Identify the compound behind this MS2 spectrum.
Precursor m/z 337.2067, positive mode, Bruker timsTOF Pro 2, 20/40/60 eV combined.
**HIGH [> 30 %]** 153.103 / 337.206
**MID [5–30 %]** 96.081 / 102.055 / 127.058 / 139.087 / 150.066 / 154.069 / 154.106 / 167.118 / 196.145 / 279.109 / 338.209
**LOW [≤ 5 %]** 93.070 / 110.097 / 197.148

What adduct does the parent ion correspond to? [M+H]+. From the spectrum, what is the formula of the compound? C17H28N4OS. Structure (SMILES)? CC(C)(C)c1cnc(CN2CCC(N3CCCNC3=O)CC2)s1.
